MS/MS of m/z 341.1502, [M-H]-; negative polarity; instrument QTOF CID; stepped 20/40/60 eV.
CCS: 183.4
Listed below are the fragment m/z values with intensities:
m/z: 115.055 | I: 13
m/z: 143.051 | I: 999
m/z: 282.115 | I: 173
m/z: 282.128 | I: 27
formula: C19H22N2O4
groups: amide, alcohol, benzene ring, piperidine
smiles: NC(=O)CC1(O)CCCN(C(=O)COc2ccc3ccccc3c2)C1
